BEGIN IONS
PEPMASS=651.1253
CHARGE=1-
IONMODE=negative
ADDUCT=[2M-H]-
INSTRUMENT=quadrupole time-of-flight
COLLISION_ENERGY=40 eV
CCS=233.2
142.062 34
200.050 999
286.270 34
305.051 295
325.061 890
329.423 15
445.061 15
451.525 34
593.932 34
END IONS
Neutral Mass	326.0660
Formula	C10H13F3N4O3S
Smiles	CN(C)S(=O)(=O)c1ccc(NC(=O)NCC(F)(F)F)nc1
